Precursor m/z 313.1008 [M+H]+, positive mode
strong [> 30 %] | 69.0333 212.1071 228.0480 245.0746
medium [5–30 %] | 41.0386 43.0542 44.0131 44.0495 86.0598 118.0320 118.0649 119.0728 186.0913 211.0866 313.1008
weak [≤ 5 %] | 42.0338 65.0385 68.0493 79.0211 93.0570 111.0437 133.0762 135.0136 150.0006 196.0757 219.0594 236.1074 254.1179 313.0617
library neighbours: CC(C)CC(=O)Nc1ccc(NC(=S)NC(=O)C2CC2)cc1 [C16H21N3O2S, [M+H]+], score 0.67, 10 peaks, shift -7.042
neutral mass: 312.0932
formula: C17H16N2O2S
smiles: CC1CC(=O)NC(=S)N1c1ccc(Oc2ccccc2)cc1
instrument: Orbitrap ID-X
collision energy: NCE 45
